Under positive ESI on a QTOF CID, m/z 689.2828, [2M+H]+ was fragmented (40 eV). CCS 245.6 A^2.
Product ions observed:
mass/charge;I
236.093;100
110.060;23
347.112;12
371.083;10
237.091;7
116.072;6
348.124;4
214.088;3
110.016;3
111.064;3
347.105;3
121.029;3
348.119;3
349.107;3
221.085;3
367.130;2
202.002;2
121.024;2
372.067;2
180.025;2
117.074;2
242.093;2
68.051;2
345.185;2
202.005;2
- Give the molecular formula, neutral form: C18H20N2O5
- Resolved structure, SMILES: Cc1noc(C)c1COc1ccccc1C(=O)N1CCC(C(=O)O)C1
